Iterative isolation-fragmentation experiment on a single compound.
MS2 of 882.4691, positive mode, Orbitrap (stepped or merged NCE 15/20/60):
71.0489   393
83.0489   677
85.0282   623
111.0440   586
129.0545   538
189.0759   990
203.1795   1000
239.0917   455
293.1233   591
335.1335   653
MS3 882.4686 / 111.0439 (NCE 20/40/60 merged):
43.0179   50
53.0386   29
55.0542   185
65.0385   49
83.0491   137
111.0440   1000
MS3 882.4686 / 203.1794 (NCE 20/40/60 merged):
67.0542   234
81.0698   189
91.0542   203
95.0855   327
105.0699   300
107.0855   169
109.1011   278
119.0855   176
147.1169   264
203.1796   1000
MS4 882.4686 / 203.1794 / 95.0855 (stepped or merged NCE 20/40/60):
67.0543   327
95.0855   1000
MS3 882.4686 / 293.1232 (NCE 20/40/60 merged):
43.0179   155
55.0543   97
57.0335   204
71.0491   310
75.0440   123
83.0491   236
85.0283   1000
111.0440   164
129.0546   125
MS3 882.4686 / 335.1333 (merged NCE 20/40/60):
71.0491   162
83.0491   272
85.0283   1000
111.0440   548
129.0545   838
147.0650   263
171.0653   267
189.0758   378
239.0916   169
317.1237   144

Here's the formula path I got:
C41H72NO19+, minus C35H65NO17 gives C6H7O2+
C41H72NO19+, minus C26H49NO19 gives C15H23+, minus C8H12 gives C7H11+
C41H72NO19+, minus C29H51NO11 gives C12H21O8+
C41H72NO19+, minus C27H49NO10 gives C14H23O9+
ADDUCT	[M+NH4]+
FORMULA	C41H68O19
CLASS	Prenol lipids / Terpene glycosides
SMILES	C=CC(C)(O)CCC=C(C)CCC=C(C)COC1OC(C)C(OC2OC(C)C(OC3OC(C)C(OC4OC(C)C(OC(C)=O)C(O)C4O)C(O)C3O)C(O)C2O)C(O)C1O
